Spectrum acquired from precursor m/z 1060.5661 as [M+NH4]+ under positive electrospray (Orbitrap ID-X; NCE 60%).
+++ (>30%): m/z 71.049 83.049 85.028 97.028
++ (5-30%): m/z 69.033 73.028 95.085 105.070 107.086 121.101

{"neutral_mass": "1042.5349", "formula": "C52H82O21", "fragments": "97.028 C5H5O2+, 85.028 C4H5O2+, 83.049 C5H7O+, 71.049 C4H7O+, 69.033 C4H5O+", "np_class": "Terpenoids / Triterpenoids", "smiles": "C=C1CCC2(C(=O)OC3OC(CO)C(O)C(O)C3O)CCC3(C)C(=CCC4C5(C)CCC(OC6OC(CO)C(OC7OC(C)C(O)C(O)C7O)C(OC7OCC(O)C(O)C7O)C6O)C(C)(C)C5CCC43C)C2C1", "reported_from": "Euptelea polyandra"}
